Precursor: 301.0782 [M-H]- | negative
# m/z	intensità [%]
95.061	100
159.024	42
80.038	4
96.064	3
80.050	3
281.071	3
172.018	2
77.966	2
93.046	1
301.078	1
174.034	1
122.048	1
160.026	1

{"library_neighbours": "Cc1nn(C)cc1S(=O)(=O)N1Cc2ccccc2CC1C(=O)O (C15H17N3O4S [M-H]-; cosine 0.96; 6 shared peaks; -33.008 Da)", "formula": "C11H15FN4O3S", "precursor_ion": "C11H14FN4O3S-", "smiles": "Cc1c(S(=O)(=O)Nc2cc(C(C)(C)F)on2)cnn1C", "instrument": "Bruker timsTOF Pro 2", "collision_energy": "40 eV", "ccs": "167.3"}
